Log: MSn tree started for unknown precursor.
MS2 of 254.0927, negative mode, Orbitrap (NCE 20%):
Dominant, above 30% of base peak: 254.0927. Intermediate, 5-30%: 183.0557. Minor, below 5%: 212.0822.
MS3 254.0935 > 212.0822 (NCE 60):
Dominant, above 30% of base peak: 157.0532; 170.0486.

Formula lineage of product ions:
C14H12N3O2- -(C2H2O)-> C12H10N3O-
Determine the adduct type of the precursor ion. [M-H]-. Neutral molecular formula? C14H13N3O2. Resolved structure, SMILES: CC(=O)N1CC(C#N)C2(C1)C(=O)Nc1ccccc12.
